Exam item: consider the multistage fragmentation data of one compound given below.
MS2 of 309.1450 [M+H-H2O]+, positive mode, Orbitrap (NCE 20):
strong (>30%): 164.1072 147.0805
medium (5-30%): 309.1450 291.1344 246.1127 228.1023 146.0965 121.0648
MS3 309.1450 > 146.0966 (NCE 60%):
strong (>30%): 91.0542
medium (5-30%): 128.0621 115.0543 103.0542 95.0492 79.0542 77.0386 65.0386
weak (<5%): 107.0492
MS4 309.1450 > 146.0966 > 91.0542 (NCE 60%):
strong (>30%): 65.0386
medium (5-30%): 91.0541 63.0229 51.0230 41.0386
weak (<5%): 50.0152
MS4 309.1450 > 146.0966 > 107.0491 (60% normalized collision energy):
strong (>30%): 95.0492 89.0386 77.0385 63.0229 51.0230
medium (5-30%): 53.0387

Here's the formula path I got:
C15H21N2O5+ -(C5H9NO5)-> C10H12N+ -(C3H5N)-> C7H7+
Based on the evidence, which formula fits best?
C15H22N2O6
Compound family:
Amino acids, peptides, and analogues
Enter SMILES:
CC(NC(=O)C(N)CC(O)C(=O)O)C(O)C12CC1CC=CC2=O
